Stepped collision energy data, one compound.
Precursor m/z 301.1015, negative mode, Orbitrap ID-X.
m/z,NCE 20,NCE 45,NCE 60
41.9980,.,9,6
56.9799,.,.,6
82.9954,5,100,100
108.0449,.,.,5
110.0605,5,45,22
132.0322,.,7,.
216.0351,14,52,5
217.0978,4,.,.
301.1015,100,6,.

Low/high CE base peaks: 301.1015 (C16H17N2O2S-) / 82.9954 (C4H3S-).
1. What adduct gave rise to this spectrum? [M-H]-
2. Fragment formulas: 216.0351 C11H8N2OS-; 110.0605 C6H8NO-; 82.9954 C4H3S-
3. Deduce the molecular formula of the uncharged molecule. C16H18N2O2S
4. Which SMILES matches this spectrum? O=C(NC(c1cccnc1)C1CCOCC1)c1ccsc1
